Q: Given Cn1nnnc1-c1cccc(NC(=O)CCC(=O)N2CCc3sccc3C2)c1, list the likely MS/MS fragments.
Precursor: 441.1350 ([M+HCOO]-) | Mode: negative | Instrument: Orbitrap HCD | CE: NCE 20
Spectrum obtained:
m/z (Th): 174.0778 220.0430 256.0832 395.1292
INTENSITY: 0.113 0.068 0.125 1.000
ion: - [C11H10NO2S-] [C12H10N5O2-] [C19H19N6O2S-]
